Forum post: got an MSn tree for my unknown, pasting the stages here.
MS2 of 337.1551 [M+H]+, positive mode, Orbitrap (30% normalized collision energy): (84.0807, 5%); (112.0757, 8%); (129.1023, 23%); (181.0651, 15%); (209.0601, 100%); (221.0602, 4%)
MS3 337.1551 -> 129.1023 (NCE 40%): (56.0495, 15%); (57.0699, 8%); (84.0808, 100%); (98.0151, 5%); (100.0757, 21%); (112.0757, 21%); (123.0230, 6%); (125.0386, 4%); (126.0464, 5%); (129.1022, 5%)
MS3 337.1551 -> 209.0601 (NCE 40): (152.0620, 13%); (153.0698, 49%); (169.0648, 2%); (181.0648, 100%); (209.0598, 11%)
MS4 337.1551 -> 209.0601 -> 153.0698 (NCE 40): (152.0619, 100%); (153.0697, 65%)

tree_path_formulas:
C20H21N2O3+ -(C14H8O2)-> C6H13N2O+
C20H21N2O3+ -(C6H12N2O)-> C14H9O2+ -(C2O2)-> C12H9+
Top-ranked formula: C20H20N2O3
Putative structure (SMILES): NC(=O)C1CCCN(C(=O)Cc2cc3c(ccc4ccccc43)o2)C1
